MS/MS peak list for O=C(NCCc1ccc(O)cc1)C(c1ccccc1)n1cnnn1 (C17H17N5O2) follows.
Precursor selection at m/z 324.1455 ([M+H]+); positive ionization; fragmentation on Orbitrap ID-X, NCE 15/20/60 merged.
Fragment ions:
91.054:70 93.069:14 95.049:3 103.054:9 106.065:16 115.054:2 118.065:2 119.049:19 121.064:65 131.060:12 134.060:2 136.076:100 209.096:4 226.123:79 254.118:74
